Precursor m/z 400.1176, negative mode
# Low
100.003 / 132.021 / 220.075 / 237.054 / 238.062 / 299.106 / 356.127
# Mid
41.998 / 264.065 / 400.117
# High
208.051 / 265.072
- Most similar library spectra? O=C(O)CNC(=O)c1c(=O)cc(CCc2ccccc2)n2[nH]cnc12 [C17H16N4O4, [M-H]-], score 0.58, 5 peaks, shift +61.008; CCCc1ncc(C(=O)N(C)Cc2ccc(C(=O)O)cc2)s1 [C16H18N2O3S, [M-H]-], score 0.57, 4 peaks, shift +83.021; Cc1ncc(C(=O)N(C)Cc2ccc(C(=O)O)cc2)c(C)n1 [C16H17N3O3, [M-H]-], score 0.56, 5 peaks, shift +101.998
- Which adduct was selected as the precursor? [M-H]-
- So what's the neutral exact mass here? 401.1263
- Best-fit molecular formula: C24H19NO5
- Write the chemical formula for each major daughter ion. 265.072 C16H11NO3-; 264.065 C16H10NO3-; 238.062 C15H10O3-; 208.051 C14H8O2-; 100.003 C3H2NO3-; 41.998 CNO-
- The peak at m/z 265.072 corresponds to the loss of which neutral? C8H7O2
- Suggested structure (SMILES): O=C(O)CNC(=O)c1c(-c2ccccc2)oc2ccc(OCc3ccccc3)cc12
- Instrument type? Orbitrap ID-X
- CE: NCE 30
